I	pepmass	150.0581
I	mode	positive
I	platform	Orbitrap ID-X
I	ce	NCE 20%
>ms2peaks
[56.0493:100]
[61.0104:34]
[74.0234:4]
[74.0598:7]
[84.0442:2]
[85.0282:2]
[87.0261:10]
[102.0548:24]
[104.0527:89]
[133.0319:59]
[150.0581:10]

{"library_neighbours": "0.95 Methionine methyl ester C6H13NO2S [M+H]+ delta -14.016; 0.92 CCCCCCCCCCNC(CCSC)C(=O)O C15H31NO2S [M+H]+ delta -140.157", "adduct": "[M+H]+", "candidate_formulas": "C5H11NO2S (-1.5 ppm), C3H5F2N5 (-3.2 ppm)", "formula": "C5H11NO2S", "fragments": "133.0319 C5H9O2S+; 104.0527 C4H10NS+; 102.0548 C4H8NO2+; 61.0104 C2H5S+; 56.0493 C3H6N+", "neutral_losses": "H3N (ammonia) to 133.0319, CH2O2 (formic acid (or H2O + CO)) to 104.0527, CH4S (methanethiol) to 102.0548", "class": "Carboxylic acids and derivatives / Amino acids, peptides, and analogues", "np_class": "Amino acids and Peptides; Small peptides; Aminoacids", "name": "methionine", "smiles": "CSCCC(N)C(=O)O", "reported_from": "Caenorhabditis elegans, Homo sapiens, among others"}
